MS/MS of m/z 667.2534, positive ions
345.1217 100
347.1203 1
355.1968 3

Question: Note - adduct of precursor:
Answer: [2M+Na]+
Question: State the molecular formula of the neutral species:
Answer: C19H18N2O3
Question: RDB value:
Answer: 12
Question: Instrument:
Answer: Bruker timsTOF Pro 2
Question: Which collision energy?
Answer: 20/40/60 eV combined
Question: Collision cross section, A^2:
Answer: 255.1
